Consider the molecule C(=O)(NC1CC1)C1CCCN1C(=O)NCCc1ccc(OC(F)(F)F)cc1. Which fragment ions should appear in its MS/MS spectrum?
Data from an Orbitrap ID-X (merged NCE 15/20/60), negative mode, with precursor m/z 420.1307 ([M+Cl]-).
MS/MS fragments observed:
MAJOR (>30%) at m/z 420.1335.
MODERATE (5-30%) at m/z 110.0717, 153.1028, 273.1461, 384.1570 [C18H21F3N3O3-].
